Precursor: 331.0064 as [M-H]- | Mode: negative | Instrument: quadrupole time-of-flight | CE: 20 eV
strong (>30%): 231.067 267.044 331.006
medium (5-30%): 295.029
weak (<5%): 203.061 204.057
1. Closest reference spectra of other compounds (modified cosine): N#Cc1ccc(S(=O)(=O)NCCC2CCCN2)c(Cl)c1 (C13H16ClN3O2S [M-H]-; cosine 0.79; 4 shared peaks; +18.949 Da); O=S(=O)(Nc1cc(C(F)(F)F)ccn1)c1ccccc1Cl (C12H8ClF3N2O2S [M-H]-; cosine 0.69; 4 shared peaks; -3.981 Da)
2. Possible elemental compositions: C8H8ClF3N4O5 (+0.4 ppm), C14H9ClN4O2S (+0.6 ppm), C11H9FN2O7S (+6.7 ppm), C13H14FO3PS2 (+9.3 ppm); 120 CHNOPSFCl formulas within 10 ppm
3. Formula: C14H9ClN4O2S
4. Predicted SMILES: N#Cc1ccc(S(=O)(=O)Nc2cccc3[nH]ncc23)c(Cl)c1
